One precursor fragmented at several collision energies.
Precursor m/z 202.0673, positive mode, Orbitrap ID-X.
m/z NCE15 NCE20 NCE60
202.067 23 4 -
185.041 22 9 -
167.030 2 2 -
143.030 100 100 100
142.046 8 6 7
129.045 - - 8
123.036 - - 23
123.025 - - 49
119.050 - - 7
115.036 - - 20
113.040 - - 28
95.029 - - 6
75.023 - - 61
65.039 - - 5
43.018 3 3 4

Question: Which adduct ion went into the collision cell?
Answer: [M+H]+
Question: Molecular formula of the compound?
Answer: C9H9F2NO2
Question: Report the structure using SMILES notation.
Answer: NC(CC(=O)O)c1c(F)cccc1F
